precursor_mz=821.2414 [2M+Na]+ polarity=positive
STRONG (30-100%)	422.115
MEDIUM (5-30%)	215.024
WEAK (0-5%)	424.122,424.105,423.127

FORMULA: C20H21N3O4S
FRAGMENTS: 422.115 C20H21N3NaO4S+
SMILES: O=C(CCN1C(=O)C2CCCCC2C1=O)Nc1nc(-c2ccc(O)cc2)cs1
NAME: 3-(1,3-dioxo-octahydro-1H-isoindol-2-yl)-N-[4-(4-hydroxyphenyl)-1,3-thiazol-2-yl]propanamide
INSTRUMENT: Bruker timsTOF Pro 2
COLLISION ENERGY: 60 eV
CCS: 278.7
